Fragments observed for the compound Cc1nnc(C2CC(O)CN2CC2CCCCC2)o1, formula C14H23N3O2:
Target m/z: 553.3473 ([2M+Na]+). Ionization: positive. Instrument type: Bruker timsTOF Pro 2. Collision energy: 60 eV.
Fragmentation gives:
ABUNDANT (over 30%): 182.155	288.169
LESS ABUNDANT (5 to 30%): 107.022	204.136
CCS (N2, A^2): 227.8
